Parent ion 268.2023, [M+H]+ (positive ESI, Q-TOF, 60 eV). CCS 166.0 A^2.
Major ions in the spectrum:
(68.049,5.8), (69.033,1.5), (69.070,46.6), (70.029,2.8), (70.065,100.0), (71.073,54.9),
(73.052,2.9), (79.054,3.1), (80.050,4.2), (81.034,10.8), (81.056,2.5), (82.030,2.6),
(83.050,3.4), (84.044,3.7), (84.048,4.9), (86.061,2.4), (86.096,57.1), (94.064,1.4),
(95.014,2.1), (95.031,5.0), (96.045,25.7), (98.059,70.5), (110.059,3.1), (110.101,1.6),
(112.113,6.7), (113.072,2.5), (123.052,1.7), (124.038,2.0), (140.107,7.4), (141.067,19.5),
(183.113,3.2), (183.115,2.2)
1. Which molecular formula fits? C14H25N3O2
2. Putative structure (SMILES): CCCN1CC(CNC(=O)NC2CC2(C)C)CC1=O
